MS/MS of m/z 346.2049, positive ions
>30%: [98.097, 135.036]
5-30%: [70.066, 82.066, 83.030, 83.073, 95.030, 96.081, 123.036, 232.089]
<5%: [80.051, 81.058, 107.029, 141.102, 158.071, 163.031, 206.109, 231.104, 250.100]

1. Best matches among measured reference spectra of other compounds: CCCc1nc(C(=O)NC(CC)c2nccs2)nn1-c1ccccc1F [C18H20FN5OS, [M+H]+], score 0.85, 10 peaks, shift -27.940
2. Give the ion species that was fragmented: [M+H]+
3. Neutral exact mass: 345.1965
4. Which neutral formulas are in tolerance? C20H28ClN3 (+1.3 ppm), C18H24FN5O (+3.3 ppm), C15H30F3NO2S (+7.8 ppm); 25 CHNOPSFCl formulas within 10 ppm
5. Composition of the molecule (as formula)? C18H24FN5O
6. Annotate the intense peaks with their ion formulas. 232.089 C12H11FN3O+, 98.097 C6H12N+, 96.081 C6H10N+, 83.073 C5H9N+, 70.066 C4H8N+
7. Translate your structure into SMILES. CCCc1nc(C(=O)NC2CCN(C)CC2)nn1-c1ccccc1F
8. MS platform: Bruker timsTOF Pro 2
9. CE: 60 eV
10. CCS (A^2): 190.9
